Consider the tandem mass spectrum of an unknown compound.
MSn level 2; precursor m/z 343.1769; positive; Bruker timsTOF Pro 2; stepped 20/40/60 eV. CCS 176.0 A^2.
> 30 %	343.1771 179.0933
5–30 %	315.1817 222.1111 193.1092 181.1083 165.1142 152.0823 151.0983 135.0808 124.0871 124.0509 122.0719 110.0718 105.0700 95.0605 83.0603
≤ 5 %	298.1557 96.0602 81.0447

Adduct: [M+H]+
Formula: C18H22N4O3
Smiles: Cc1ccc(C)c(OCC(=O)N2CCN(c3cnn(C)c3)C(=O)C2)c1
Name: 4-[2-(2,5-dimethylphenoxy)acetyl]-1-(1-methyl-1H-pyrazol-4-yl)piperazin-2-one
